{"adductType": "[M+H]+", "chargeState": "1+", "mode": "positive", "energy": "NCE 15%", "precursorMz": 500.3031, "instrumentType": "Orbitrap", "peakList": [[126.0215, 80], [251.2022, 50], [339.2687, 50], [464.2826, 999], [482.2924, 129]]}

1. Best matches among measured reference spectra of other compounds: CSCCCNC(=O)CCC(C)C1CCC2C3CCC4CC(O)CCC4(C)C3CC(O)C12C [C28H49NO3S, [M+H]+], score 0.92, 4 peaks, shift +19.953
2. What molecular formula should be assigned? C26H45NO6S
3. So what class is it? Bile acids, alcohols and derivatives
4. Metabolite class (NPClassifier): Terpenoids; Steroids
5. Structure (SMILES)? CC(CCC(=O)NCCS(=O)(=O)O)C1CCC2C3CCC4CC(O)CCC4(C)C3CC(O)C12C
6. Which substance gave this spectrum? Taurodeoxycholic acid
